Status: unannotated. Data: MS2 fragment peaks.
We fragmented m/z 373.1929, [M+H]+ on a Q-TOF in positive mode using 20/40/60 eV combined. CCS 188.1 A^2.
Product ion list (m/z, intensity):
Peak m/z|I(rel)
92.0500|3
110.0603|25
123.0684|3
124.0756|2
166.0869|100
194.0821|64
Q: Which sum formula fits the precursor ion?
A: C21H26FN2O3+
Q: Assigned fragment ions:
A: 194.0821 C10H12NO3+; 110.0603 C6H8NO+
Q: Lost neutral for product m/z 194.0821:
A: C11H14FN
Q: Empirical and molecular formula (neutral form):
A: C21H25FN2O3
Q: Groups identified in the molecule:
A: amide; alcohol; benzene ring; pyridine; piperidine; aryl fluoride
Q: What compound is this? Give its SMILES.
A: Cc1ccn(CC(C)(O)C(=O)N2CCC(c3ccccc3F)CC2)c(=O)c1
